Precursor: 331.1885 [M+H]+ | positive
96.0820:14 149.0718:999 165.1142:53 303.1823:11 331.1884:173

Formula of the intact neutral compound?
C16H22N6O2
Rings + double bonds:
9
Which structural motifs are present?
amide; alcohol; piperidine; pyrazole
What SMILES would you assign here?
O=C(c1cnn2c1CCCC2)N1CCCC(O)(Cn2ccnn2)C1
Which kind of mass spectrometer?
Bruker timsTOF Pro 2
Energy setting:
20 eV
CCS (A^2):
176.6
